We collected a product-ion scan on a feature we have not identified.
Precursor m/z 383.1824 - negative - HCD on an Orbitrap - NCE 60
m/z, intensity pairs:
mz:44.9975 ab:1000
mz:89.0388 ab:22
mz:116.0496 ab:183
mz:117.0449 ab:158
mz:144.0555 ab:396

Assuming [M+HCOO]-, subtracting the adduct gives 383.1824 - 44.9982 = 338.1842 Da for the neutral.
Searched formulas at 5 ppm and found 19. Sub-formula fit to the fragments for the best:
C17H26N2O5 +0.1 ppm, 77%
C23H24F2 -1.2 ppm, 58%
C18H30N2S2 -2.5 ppm, 77%
C18H22N6O -3.9 ppm, 100%
C18H27FN2OS +4.1 ppm, 77%
C17H26N2O5 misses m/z 144.0555; C18H22N6O gets it as C8H6N3-.
Best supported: C18H22N6O, mass error -3.9 ppm, RDBE 11.
MS2 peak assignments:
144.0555 C8H6N3-, loss of C11H17N3O3
117.0449 C7H5N2-, loss of C12H18N4O3
Note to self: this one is c1(C)c(C(=O)NCCn2cc(-c3ccccc3)nn2)cnn1C(C)C, C18H22N6O.
Be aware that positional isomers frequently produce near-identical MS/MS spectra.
